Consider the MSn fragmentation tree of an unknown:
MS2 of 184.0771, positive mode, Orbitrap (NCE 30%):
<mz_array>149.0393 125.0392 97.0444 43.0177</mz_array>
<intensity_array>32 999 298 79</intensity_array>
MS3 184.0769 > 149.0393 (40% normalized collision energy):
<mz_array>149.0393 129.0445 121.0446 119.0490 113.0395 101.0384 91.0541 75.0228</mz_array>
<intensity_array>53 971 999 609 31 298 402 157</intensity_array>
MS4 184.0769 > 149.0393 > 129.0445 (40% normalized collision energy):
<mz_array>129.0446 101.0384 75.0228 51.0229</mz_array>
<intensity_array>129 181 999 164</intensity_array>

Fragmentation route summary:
C9H11FNO2+ -(H5NO)-> C9H6FO+
How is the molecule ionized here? [M+H]+. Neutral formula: C9H10FNO2. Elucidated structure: OC(=O)CC(N)c1cccc(F)c1.
